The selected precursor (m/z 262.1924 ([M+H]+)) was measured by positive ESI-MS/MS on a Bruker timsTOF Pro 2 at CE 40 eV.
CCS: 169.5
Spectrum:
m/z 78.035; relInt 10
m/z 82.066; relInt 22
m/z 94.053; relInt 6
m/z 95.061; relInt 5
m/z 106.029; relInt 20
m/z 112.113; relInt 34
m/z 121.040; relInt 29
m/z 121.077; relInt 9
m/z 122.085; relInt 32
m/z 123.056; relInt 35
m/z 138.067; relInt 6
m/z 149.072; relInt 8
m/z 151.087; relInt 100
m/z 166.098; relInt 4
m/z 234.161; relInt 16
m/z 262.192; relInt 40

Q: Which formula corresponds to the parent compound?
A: C15H23N3O
Q: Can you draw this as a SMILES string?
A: CCNc1ccc(C(=O)N2CCCCC2CC)cn1
